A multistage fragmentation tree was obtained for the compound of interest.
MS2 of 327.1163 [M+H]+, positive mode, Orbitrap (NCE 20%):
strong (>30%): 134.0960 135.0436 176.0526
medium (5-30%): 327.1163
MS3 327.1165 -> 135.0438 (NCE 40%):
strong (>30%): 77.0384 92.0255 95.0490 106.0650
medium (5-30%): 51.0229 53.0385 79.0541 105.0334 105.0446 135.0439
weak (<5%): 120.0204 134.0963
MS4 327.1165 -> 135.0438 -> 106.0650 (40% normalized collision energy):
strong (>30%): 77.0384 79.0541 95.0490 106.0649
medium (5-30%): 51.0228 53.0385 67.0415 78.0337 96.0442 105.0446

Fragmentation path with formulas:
C18H19N2O2S+ -(C10H12N2S)-> C8H7O2+
Q: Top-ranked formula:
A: C18H18N2O2S
Q: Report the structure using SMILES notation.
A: COc1ccccc1C(=O)NC(=S)N1CCCc2ccccc21
